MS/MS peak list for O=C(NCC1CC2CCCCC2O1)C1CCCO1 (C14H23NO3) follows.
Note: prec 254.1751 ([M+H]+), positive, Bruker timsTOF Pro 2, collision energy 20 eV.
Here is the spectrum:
- s (>30%): 121.102 [C9H13+] / 236.165 [C14H22NO2+] / 254.176 [C14H24NO3+]
- m (5-30%): 71.050 [C4H7O+] / 93.070 [C7H9+] / 116.071 [C5H10NO2+] / 138.128 [C9H16N+] / 139.112 [C9H15O+] / 156.139 [C9H18NO+] / 158.082 [C7H12NO3+]
- w (<5%): 79.055 [C6H7+] / 100.076 [C5H10NO+] / 128.071 [C6H10NO2+] / 154.087 [C8H12NO2+]
